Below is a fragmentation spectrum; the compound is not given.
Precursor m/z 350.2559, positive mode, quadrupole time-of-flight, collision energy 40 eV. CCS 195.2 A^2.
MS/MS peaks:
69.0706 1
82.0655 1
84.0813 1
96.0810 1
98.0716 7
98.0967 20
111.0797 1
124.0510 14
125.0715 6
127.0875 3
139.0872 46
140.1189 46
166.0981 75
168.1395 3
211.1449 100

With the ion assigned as [M+H]+, the free molecule has mass 350.2559 - 1.0073 = 349.2486.
Even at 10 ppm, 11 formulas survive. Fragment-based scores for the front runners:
C15H32FN5O3 -0.8 ppm, 94%
C18H31N5O2 +2.4 ppm, 100%
C13H32ClN9 +4.9 ppm, 82%
C13H29F2N9 -7.9 ppm, 40%
C16H30F3N5 +9.4 ppm, 68%
Selected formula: C18H31N5O2 (error +2.4 ppm, RDBE 6).
Fragment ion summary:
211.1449 C11H19N2O2+, loss of C7H13N3
166.0981 C8H12N3O+, loss of C10H20N2O
140.1189 C7H14N3+, loss of C11H18N2O2
139.0872 C7H11N2O+, loss of C11H21N3O
124.0510 C5H6N3O+, loss of C13H26N2O
98.0967 C6H12N+, loss of C12H20N4O2
98.0716 C4H8N3+, loss of C14H24N2O2
Bond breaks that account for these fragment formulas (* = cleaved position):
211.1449 *C(=O)NC1CCN(CC2CCOC2)CC1
166.0981 *C(=O)Nc1cc(CCC)nn1C
140.1189 *Nc1cc(CCC)nn1C
139.0872 *CN1CCC(NC(*)=O)CC1
Record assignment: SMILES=CCCc1cc(NC(=O)NC2CCN(CC3CCOC3)CC2)n(C)n1; formula=C18H31N5O2
